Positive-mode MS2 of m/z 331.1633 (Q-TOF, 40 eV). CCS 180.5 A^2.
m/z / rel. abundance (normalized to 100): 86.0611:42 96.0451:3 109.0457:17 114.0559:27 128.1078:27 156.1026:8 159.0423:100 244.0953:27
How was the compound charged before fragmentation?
[M+H]+
Ion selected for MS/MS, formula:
C16H22F3N2O2+
Note: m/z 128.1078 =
C7H14NO+
Candidate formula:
C16H21F3N2O2
What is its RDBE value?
6
What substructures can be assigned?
amide, benzene ring, trifluoromethyl
Best-matching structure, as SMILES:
FC(F)(F)C(NC(=O)CCCC(=O)NC(C)C)c1ccccc1
